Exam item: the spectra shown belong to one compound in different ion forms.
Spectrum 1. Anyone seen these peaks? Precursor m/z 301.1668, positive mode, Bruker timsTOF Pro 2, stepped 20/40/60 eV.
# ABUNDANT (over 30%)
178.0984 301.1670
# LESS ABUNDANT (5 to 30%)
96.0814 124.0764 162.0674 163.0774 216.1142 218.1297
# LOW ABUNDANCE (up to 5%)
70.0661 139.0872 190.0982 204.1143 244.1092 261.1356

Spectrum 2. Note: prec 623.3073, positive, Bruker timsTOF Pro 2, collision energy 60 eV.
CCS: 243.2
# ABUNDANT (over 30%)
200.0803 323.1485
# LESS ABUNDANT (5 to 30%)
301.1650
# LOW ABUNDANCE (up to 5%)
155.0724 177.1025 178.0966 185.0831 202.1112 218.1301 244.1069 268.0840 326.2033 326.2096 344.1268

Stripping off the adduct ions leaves 300.1595 from 301.1668 as [M+H]+; 300.1590 from 623.3073 as [2M+Na]+.
What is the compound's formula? C16H20N4O2
Which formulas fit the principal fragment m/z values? from the [2M+Na]+ precursor, 323.1485 C16H20N4NaO2+, 200.0803 C9H11N3NaO+, 178.0966 C9H12N3O+, 177.1025 C10H13N2O+
Give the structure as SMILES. C=CCN1CCC(n2nc(CC)c(CC)c(C#N)c2=O)C1=O
